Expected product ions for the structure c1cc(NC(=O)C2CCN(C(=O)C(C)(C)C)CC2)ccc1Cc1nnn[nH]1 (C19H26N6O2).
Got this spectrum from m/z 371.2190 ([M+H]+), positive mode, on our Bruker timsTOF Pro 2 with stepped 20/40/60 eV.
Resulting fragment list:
77.040 <3> 84.081 <11> 106.066 <74> 112.077 <32> 186.114 <2> 196.135 <48> 199.123 <6> 217.135 <17>
259.156 <6> 270.156 <2> 287.161 <25> 301.191 <100> 302.191 <5> 302.204 <3> 343.219 <4> 371.218 <68>
